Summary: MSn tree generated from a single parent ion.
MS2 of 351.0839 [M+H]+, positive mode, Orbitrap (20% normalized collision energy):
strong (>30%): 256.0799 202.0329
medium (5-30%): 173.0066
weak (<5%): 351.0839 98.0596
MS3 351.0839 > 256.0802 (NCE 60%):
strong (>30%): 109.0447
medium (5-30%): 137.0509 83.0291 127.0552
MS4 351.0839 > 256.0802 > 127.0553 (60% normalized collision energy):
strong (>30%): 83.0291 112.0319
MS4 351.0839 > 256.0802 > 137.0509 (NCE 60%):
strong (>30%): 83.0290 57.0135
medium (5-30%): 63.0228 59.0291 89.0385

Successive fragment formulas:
C13H20FN2O4S2+ -(CH5NO2S)-> C12H15FNO2S+ -(C8H4F)-> C4H11NO2S+
1. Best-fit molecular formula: C13H19FN2O4S2
2. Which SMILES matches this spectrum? Cc1ccc(S(=O)(=O)N2CCCC(NS(C)(=O)=O)C2)cc1F
